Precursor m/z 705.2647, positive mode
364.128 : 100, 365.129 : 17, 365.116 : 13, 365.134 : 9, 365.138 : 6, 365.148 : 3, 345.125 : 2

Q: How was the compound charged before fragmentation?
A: [2M+Na]+
Q: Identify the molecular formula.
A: C18H19N3O4
Q: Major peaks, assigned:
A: 364.128 C18H19N3NaO4+
Q: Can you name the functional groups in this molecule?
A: amide, aniline nitrogen, nitro, benzene ring, morpholine
Q: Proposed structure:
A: c1ccc(C(=O)NCc2ccccc2[N+](=O)[O-])c(N2CCOCC2)c1
Q: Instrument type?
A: Bruker timsTOF Pro 2
Q: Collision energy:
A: 60 eV
Q: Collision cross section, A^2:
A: 260.0
